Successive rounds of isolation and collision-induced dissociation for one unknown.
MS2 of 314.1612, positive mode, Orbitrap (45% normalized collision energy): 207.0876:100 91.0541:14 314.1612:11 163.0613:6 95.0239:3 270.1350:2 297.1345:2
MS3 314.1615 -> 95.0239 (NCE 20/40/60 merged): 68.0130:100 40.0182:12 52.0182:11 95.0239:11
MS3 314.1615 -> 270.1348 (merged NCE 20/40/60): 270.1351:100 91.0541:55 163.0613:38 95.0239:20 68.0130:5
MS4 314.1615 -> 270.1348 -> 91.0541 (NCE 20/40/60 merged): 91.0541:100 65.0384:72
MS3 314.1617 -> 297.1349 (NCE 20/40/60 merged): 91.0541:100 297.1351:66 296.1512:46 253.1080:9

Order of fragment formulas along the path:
C16H20N5O2+ -(C2H4O)-> C14H16N5O+ -(C7H9N5O)-> C7H7+
C16H20N5O2+ -(H3N)-> C16H17N4O2+
Q: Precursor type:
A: [M+H]+
Q: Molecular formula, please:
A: C16H19N5O2
Q: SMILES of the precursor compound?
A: c1(N2CCOCC2)ncc(C(=O)NCc2ccccc2)c(N)n1
Q: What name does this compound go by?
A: 4-AMINO-N-BENZYL-2-(MORPHOLIN-4-YL)PYRIMIDINE-5-CARBOXAMIDE
